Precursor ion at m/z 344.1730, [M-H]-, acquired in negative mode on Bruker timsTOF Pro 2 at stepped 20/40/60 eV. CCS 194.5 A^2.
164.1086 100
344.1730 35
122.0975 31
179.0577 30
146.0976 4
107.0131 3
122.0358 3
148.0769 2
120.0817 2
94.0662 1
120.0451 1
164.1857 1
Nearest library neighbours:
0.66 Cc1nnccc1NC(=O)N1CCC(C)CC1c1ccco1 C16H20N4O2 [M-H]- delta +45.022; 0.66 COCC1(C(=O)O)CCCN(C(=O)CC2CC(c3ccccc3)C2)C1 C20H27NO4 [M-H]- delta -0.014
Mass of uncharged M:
345.1801
Candidate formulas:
C16H31Cl2F2N (+0.3 ppm), C17H23N5O3 (+0.5 ppm), C17H31NO2S2 (+1.9 ppm), C15H22F3N5O (+7.6 ppm); 37 CHNOPSFCl formulas within 10 ppm
What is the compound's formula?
C17H23N5O3
Please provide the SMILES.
CNC(=O)Cn1cc(NC(=O)N2CCCCC2c2ccc(C)o2)cn1
